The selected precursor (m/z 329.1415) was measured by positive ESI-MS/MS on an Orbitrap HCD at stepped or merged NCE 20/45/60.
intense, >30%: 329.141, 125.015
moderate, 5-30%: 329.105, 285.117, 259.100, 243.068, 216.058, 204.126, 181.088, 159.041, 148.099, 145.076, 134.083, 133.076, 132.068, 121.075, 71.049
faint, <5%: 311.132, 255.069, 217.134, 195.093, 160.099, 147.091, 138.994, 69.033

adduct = [M+H]+
neutral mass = 328.1342
precursor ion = C19H22ClN2O+
fragments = 259.100 C15H16ClN2+; 243.068 C14H12ClN2+; 204.126 C12H16N2O+; 148.099 C9H12N2+; 145.076 C9H9N2+; 134.083 C8H10N2+; 125.015 C7H6Cl+; 121.075 C7H9N2+
diagnostic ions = 125.015 = chlorobenzyl
formula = C19H21ClN2O
rdbe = 10
groups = ketone, aniline nitrogen, benzene ring, piperidine, aryl chloride
smiles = C1(C)CCN(c2cc(N)cc(C(=O)c3ccc(Cl)cc3)c2)CC1
